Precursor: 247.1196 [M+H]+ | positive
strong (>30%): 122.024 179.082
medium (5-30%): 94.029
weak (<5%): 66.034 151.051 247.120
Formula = C12H14N4O2
Groups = amide, pyridine, imidazole
Smiles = O=C(NCCCn1ccnc1)c1ccc(O)nc1
Name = 6-hydroxy-N-[3-(1H-imidazol-1-yl)propyl]pyridine-3-carboxamide
Instrument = Bruker timsTOF Pro 2
Collision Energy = 20/40/60 eV combined
Ccs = 158.7
